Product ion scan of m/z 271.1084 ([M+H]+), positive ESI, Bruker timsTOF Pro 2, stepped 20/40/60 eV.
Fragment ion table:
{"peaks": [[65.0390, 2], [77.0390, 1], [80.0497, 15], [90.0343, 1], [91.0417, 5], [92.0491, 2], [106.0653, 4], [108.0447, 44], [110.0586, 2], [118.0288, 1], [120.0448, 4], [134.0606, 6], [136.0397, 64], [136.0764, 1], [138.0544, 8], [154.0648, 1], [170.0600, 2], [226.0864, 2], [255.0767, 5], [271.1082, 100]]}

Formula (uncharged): C15H14N2O3
Structure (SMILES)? Cc1cc(=O)[nH]cc1C(=O)N1CCOc2ccccc21
